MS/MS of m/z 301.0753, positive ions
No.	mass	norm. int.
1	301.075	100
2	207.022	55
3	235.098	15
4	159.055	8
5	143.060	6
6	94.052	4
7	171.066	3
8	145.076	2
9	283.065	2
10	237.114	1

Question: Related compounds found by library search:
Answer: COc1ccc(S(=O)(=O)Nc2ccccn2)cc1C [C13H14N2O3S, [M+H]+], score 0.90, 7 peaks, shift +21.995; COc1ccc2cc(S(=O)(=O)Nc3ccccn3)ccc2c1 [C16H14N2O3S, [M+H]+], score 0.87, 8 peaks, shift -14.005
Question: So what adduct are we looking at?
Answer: [M+H]+
Question: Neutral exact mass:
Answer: 300.0681
Question: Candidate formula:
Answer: C14H12N4O2S
Question: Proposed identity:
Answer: 4-(1H-pyrazol-1-yl)-N-(pyridin-2-yl)benzene-1-sulfonamide
Question: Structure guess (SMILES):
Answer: O=S(=O)(Nc1ccccn1)c1ccc(-n2cccn2)cc1
Question: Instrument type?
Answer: Orbitrap ID-X
Question: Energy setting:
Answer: NCE 20
